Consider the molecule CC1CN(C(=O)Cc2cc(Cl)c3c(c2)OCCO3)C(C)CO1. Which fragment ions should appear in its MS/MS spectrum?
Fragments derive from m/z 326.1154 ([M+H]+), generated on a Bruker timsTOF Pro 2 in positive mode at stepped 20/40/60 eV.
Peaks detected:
183.0211:999[C9H8ClO2+] 326.1155:540[C16H21ClNO4+] 116.1072:513[C6H14NO+] 157.0057:208[C7H6ClO2+] 155.0262:91[C8H8ClO+] 91.0545:69[C7H7+] 165.0107:63[C9H6ClO+] 110.9999:45[C6H4Cl+] 138.9956:32[C7H4ClO+] 98.0967:24[C6H12N+]
CCS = 177.7
